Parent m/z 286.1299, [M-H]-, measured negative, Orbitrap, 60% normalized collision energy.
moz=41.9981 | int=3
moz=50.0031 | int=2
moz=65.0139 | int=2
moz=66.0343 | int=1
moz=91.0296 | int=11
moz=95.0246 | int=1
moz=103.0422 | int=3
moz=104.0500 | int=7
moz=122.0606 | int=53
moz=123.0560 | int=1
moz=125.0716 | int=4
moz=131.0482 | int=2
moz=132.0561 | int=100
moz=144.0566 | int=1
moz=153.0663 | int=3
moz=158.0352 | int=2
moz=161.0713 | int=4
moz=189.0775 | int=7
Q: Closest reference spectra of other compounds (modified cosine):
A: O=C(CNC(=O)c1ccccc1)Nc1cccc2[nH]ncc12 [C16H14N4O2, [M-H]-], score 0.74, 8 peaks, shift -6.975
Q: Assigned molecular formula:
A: C14H17N5O2
Q: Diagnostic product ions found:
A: 41.9981 = cyanate
Q: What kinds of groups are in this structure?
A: amide; secondary amine; benzene ring; pyrrolidine; pyrazole
Q: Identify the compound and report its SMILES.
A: c1(NC(=O)CNC(=O)C2CCCN2)ccc2cn[nH]c2c1
